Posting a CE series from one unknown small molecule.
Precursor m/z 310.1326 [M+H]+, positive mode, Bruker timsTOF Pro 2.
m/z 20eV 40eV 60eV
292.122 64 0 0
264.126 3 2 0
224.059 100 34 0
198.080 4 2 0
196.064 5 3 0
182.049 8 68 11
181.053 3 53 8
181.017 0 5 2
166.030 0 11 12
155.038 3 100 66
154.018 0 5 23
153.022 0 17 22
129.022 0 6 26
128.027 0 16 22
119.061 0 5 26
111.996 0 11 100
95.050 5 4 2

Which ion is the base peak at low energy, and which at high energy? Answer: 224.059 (C10H11ClN3O+) and 111.996 (C5H3ClN+), respectively.
Assign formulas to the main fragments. 292.122 C15H19ClN3O+, 224.059 C10H11ClN3O+, 182.049 C8H9ClN3+, 181.053 C9H10ClN2+, 155.038 C7H8ClN2+, 153.022 C7H6ClN2+, 129.022 C5H6ClN2+, 119.061 C7H7N2+
Neutral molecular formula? C15H20ClN3O2
Structural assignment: CC(O)(C(=O)N1CCN(c2ncccc2Cl)CC1)C1CC1
